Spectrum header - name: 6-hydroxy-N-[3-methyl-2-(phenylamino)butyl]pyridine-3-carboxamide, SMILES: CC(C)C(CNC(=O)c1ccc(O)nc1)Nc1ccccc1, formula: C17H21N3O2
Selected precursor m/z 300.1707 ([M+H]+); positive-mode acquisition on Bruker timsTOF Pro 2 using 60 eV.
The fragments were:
<mz>122.024 94.029 66.034 106.065 77.038 121.041 78.035 79.018</mz>
<ab>999 501 90 58 28 25 24 23</ab>
<label>"C6H4NO2+" "C5H4NO+" "C4H4N+" "C7H8N+" "C6H5+" "C6H5N2O+" "C5H4N+" "C5H3O+"</label>
